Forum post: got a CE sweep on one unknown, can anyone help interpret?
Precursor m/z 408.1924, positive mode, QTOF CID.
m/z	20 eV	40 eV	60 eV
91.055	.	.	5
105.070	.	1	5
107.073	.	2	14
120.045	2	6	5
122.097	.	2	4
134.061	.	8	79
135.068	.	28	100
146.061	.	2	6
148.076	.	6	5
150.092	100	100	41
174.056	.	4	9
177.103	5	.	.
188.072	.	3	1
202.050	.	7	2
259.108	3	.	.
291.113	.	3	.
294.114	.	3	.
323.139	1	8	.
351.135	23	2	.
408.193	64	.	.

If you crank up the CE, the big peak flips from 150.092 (C9H12NO+) to 135.068 (C8H9NO+).
{"adduct": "[M+H]+", "formula": "C23H25N3O4", "smiles": "COc1ccc(C)cc1N1CC(C(=O)Nc2cccc(C(=O)NC3CC3)c2)CC1=O"}
